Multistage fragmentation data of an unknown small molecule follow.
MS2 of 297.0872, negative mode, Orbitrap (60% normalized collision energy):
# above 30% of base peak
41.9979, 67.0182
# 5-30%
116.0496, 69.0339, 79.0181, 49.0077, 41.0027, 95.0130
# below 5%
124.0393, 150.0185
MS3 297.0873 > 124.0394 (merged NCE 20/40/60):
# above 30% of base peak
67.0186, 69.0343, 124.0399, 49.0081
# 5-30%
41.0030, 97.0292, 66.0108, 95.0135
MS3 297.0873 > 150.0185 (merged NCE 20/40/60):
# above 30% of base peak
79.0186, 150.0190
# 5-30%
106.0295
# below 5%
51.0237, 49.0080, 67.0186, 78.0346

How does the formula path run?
C16H13N2O4- -(C9H9NO)-> C7H4NO3-
Adduct: [M-H]-
Formula: C16H14N2O4
Smiles: O=C(NC(Cc1c[nH]c2ccccc12)C(=O)O)c1ccco1
